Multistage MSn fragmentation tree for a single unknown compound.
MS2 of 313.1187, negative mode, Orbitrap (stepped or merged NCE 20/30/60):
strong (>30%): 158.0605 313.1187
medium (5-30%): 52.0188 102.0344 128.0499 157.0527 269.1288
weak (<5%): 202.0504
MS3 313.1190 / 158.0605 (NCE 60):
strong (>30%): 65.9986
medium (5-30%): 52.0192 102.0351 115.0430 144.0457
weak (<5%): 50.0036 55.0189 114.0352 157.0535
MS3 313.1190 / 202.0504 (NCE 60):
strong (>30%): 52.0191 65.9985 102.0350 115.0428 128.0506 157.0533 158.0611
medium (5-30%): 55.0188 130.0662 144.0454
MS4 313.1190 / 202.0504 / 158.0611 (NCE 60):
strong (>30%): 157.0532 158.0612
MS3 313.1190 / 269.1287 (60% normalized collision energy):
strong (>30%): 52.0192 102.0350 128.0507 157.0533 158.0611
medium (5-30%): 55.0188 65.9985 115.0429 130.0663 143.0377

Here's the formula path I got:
C17H17N2O4-, minus C7H9NO3 gives C10H8NO-
C17H17N2O4-, minus CO2 gives C16H17N2O2-
adduct: [M-H]-
formula: C17H18N2O4
smiles: Cn1c(C(=O)N2CCCC(C(=O)O)C2)cc(=O)c2ccccc21
